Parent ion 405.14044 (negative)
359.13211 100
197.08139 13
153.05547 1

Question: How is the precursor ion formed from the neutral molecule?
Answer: [M+HCOO]-
Question: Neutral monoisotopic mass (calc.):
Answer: 360.1420
Question: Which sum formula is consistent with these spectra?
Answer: C16H24O9
Question: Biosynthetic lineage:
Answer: Terpenoids > Monoterpenoids
Question: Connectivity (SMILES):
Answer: CC1CCC2C(C(=O)O)=COC(OC3OC(CO)C(O)C(O)C3O)C12
Question: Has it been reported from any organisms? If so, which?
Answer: Argylia radiata, Nepeta cataria and others
Question: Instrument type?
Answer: Orbitrap ID-X
Question: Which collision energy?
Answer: NCE 15%
